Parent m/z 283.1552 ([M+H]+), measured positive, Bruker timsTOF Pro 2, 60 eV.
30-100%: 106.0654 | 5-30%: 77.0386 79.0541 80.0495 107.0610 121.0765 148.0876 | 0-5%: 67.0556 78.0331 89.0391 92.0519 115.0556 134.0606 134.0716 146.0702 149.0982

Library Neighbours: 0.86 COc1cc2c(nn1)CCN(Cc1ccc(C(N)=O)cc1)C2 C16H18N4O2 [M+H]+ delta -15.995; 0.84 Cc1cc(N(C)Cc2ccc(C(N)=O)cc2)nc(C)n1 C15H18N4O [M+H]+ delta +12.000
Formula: C16H18N4O
Smiles: Cc1ncc2c(n1)CN(Cc1ccc(C(N)=O)cc1)CC2
